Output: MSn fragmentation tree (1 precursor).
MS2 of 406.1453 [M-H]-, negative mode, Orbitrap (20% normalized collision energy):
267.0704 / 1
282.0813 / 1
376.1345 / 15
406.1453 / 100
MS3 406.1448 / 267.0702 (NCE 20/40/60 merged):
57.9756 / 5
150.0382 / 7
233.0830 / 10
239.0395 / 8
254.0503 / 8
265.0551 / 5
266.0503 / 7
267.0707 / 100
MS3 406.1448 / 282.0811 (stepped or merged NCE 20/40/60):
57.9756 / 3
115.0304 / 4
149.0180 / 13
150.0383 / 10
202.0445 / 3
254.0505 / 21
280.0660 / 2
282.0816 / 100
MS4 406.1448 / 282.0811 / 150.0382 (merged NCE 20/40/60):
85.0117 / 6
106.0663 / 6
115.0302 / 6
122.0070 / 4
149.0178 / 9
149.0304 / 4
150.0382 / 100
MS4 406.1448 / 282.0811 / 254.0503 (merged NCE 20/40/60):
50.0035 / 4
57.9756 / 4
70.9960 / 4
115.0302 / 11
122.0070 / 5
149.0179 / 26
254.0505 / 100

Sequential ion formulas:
C20H20N7OS-, minus C6H9N3O gives C14H11N4S-
C20H20N7OS-, minus C6H8N2O gives C14H12N5S-, minus C2H4 gives C12H8N5S-
formula: C20H21N7OS
smiles: Cn1cc(C(CO)Nc2nc(-c3cnccn3)nc3sc4c(c23)CCCC4)cn1
